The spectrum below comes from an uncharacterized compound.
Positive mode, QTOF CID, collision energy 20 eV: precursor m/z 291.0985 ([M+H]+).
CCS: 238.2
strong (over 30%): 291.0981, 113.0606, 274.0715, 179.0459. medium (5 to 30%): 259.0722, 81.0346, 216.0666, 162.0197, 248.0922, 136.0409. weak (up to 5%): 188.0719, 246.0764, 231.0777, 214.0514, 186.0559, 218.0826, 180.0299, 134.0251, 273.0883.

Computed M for [M+H]+: 291.0985 - 1.0073 = 290.0912
At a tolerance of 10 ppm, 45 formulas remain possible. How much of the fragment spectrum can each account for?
C9H17F3N2O3S +0.1 ppm, 97%
C14H14N2O5 +3.3 ppm, 100%
C12H16F2N2O2S +4.0 ppm, 98%
C9H15ClN6O3 +6.2 ppm, 79%
C8H15N6O4P +6.8 ppm, 97%
Tied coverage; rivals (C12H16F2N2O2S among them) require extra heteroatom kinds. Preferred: C14H14N2O5, +3.3 ppm, RDBE 9.
MS2 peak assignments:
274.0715 C14H12NO5+, loss of ammonia (H3N)
259.0722 C13H11N2O4+, loss of methanol (CH4O)
248.0922 C13H14NO4+, loss of isocyanic acid (CHNO)
216.0666 C12H10NO3+, loss of C2H5NO2
179.0459 C8H7N2O3+, loss of C6H8O2
162.0197 C8H4NO3+, loss of C6H11NO2
136.0409 C7H6NO2+, loss of C7H9NO3
113.0606 C6H9O2+, loss of C8H6N2O3
81.0346 C5H5O+, loss of C9H10N2O4
Structure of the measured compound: methyl 1-{[(2-carbamoyl-1,3-benzoxazol-5-yl)oxy]methyl}cyclopropane-1-carboxylate, C14H14N2O5, COC(=O)C1(COc2ccc3oc(C(N)=O)nc3c2)CC1.
